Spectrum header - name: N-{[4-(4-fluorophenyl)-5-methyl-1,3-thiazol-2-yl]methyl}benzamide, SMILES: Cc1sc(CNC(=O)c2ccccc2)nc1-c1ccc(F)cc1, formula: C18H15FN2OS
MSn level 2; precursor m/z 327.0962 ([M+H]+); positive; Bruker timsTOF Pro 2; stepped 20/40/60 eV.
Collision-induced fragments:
strong (>30%): 77.039 105.034 166.025 206.044 327.097
medium (5-30%): 122.052 165.018 208.041
weak (<5%): 121.045 133.046 168.022 194.044
Collision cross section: 177.8
